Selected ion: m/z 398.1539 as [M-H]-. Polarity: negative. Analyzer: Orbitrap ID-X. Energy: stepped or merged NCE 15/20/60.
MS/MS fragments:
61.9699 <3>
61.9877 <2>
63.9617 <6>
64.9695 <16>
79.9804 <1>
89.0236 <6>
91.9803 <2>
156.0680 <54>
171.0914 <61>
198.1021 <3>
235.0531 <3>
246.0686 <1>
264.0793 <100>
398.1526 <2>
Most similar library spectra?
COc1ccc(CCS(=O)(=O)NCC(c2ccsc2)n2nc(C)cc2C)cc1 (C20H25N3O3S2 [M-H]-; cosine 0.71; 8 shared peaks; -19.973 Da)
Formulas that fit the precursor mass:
C13H26F5N3O3S (-0.8 ppm), C21H25N3O3S (-1.2 ppm), C11H26ClF4N7S (+4.2 ppm); 56 CHNOPSFCl formulas within 5 ppm
From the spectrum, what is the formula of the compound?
C21H25N3O3S
Please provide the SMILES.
C(Cc1ccc(-c2ccnn2C)cc1)NS(=O)(=O)CCc1ccc(OC)cc1
What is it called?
2-(4-methoxyphenyl)-N-{2-[4-(1-methyl-1H-pyrazol-5-yl)phenyl]ethyl}ethane-1-sulfonamide
